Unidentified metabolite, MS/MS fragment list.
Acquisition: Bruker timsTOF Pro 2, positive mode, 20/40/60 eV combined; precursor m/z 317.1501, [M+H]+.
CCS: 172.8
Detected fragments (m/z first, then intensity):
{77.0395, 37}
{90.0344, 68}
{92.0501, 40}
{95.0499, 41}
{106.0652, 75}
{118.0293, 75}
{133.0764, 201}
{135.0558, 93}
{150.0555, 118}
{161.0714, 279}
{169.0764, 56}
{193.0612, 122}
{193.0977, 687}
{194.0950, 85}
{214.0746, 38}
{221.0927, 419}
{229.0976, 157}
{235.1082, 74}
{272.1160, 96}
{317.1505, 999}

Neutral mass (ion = [M+H]+): 317.1501 - 1.0073 = 316.1428 Da.
Candidates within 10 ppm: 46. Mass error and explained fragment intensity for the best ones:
C10H20N8O2S -0.5 ppm, 99%
C17H20N2O4 +1.6 ppm, 99%
C12H21ClN6O2 +4.3 ppm, 84%
C11H21N6O3P +4.9 ppm, 98%
C10H17FN8O3 +6.5 ppm, 100%
Tie-break: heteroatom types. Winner C17H20N2O4 (+1.6 ppm, RDBE 9); runner-up C10H17FN8O3 needs more element kinds.
Main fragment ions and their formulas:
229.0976 C13H13N2O2+, loss of C4H8O2
221.0927 C11H13N2O3+, loss of C6H8O
193.0977 C10H13N2O2+, loss of C7H8O2
193.0612 C9H9N2O3+, loss of C8H12O
161.0714 C9H9N2O+, loss of C8H12O3
150.0555 C8H8NO2+, loss of C9H13NO2
133.0764 C8H9N2+, loss of C9H12O4
Structural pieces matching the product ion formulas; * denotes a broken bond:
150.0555 *c1ccc(C(=O)OC)c(C)n1
Structure: c1(C2CN(c3ccc(C(=O)OC)c(C)n3)CCO2)ccc(C)o1 (C17H20N2O4).
